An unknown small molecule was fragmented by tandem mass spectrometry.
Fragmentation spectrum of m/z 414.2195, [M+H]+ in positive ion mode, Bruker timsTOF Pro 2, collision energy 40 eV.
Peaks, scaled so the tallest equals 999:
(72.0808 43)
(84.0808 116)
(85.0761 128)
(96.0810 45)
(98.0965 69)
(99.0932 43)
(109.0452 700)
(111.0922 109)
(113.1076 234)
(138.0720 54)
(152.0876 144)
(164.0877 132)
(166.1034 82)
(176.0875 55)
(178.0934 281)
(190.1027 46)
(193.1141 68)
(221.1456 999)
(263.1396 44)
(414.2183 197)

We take [M+H]+, so the intact neutral weighs 414.2195 - 1.0073 = 413.2122 Da.
Elemental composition C23H28FN3O3 (+1.8 ppm, RDBE 11), picked from 82 formulas within 10 ppm.
Can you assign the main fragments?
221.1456 C13H18FN2+, loss of C10H11NO3
166.1034 C10H13FN+, loss of C13H16N2O3
164.0877 C10H11FN+, loss of C13H18N2O3
152.0876 C9H11FN+, loss of C14H18N2O3
113.1076 C6H13N2+, loss of C17H16FNO3
111.0922 C6H11N2+, loss of C17H18FNO3
109.0452 C7H6F+, loss of C16H23N3O3; fluorobenzyl
85.0761 C4H9N2+, loss of C19H20FNO3
84.0808 C5H10N+, loss of C18H19FN2O3
Answer: C23H28FN3O3, O=C(CN1CCCN(Cc2ccc(F)cc2)CC1)Nc1ccc2c(c1)OCCCO2
